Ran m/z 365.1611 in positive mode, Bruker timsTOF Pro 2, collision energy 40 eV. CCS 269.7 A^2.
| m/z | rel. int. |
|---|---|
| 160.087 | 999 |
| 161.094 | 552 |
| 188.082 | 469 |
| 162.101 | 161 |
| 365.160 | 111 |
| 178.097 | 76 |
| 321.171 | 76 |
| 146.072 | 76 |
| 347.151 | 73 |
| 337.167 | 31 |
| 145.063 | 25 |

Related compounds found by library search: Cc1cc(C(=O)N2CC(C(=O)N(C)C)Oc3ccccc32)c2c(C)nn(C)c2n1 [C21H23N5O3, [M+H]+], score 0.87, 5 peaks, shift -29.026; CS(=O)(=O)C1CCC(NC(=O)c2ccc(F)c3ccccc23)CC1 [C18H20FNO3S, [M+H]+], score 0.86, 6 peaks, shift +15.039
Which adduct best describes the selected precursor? [M+H]+
Candidate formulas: C20H20N4O3 (+0.8 ppm), C18H17FN8 (-6.0 ppm), C15H26FN2O5P (-6.9 ppm); 81 CHNOPSFCl formulas within 10 ppm
Elemental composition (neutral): C20H20N4O3
Connectivity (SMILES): Cc1cc(C(=O)Nc2ccc(C3CC3C(=O)O)cc2)c2c(C)nn(C)c2n1
